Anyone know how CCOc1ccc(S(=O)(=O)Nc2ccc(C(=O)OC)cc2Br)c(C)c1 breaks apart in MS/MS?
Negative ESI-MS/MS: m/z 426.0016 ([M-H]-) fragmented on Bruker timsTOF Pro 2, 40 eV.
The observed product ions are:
m/z,intensidad
253.0739,1.000
426.0012,0.240
396.9618,0.191
194.0603,0.166
78.9181,0.129
226.9588,0.122
227.9658,0.107
252.0668,0.066
CCS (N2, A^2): 192.9
